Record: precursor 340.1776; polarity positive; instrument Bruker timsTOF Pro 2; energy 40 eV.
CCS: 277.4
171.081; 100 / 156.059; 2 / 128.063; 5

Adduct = [M+H]+
Neutral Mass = 339.1695
Candidate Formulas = C13H24F3N5S (-0.4 ppm), C18H21N5O2 (+2.4 ppm), C10H25N7O4S (+4.3 ppm), C15H25N5O2S (-7.6 ppm); 33 CHNOPSFCl formulas within 10 ppm
Formula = C18H21N5O2
Groups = methoxy, benzene ring
Smiles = COc1ccc2cc(Cn3nnnc3N3CCCOCC3)ccc2c1
